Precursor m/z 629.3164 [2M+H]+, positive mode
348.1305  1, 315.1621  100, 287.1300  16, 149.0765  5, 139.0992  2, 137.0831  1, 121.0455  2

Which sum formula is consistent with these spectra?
C17H19FN4O
MS2 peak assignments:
315.1621 C17H20FN4O+; 287.1300 C15H16FN4O+; 149.0765 C10H10F+
Structure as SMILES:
Cc1nnc2n1CCN(C(=O)C1(c3ccc(F)cc3)CCC1)C2
Instrument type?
Bruker timsTOF Pro 2
Energy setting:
stepped 20/40/60 eV
Collision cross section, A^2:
242.4
